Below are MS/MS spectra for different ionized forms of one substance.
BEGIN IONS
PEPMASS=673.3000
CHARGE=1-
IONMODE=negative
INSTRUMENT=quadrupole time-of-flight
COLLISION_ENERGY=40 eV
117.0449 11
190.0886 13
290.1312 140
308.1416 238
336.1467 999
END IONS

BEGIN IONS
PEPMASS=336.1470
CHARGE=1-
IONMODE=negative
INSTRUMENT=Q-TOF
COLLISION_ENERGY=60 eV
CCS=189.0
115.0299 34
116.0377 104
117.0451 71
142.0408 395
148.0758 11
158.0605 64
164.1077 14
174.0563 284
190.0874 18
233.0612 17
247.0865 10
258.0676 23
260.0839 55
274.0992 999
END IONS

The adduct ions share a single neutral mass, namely 337.1536 from 673.3000 as [2M-H]-; 337.1543 from 336.1470 as [M-H]-.
formula: C18H19N5O2
fragments: from the [2M-H]- precursor, 336.1467 C18H18N5O2-
smiles: CC(C)(C)c1ccc(O)c(NC(=O)c2cccc(-n3cnnn3)c2)c1
name: N-(5-tert-butyl-2-hydroxyphenyl)-3-(1H-1,2,3,4-tetrazol-1-yl)benzamide
